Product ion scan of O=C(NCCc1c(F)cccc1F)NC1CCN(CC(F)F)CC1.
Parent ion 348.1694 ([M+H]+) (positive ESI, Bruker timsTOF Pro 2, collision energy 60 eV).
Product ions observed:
peakList = {92.0313: 0.46, 94.0467: 0.41, 101.0390: 0.45, 120.0626: 0.82, 121.0452: 0.41, 141.0516: 0.53, 146.0785: 0.13, 148.0936: 1.00}
CCS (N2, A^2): 172.5
